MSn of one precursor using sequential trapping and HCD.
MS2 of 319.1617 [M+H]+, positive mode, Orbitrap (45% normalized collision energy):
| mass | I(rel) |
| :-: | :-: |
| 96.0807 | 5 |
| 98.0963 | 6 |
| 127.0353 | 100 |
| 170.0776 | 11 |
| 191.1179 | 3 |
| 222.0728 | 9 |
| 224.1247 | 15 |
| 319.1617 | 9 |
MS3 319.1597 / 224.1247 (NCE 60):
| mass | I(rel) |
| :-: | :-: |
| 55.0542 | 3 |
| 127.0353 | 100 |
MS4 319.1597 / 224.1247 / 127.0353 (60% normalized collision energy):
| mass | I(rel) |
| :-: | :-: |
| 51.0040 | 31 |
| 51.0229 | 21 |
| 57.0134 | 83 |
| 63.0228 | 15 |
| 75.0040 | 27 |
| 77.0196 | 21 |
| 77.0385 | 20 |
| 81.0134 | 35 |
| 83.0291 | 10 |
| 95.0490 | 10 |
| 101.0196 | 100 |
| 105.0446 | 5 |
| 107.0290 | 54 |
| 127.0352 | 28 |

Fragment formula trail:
C18H21F2N2O+, minus C5H5NO gives C13H16F2N+, minus C6H11N gives C7H5F2+
FORMULA: C18H20F2N2O
SMILES: C1C(COc2ccncc2)CCCN1Cc1c(F)cccc1F
